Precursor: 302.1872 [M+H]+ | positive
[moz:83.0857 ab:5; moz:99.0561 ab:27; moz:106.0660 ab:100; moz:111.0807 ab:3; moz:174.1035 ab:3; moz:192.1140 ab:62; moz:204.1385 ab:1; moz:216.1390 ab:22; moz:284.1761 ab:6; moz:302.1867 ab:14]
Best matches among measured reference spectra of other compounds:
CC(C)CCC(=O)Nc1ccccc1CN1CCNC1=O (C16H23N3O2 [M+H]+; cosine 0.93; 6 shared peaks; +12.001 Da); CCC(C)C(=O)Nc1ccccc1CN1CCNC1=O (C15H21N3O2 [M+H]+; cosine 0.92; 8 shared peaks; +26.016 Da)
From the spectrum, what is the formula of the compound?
C17H23N3O2
Annotated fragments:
284.1761 C17H22N3O+, 216.1390 C14H18NO+, 192.1140 C10H14N3O+, 106.0660 C7H8N+, 99.0561 C4H7N2O+, 83.0857 C6H11+
IHD?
8
Structural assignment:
N1CCN(Cc2ccccc2NC(=O)CC2CCCC2)C1=O
Instrument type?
Bruker timsTOF Pro 2
CE:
20 eV
Collision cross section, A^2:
173.4
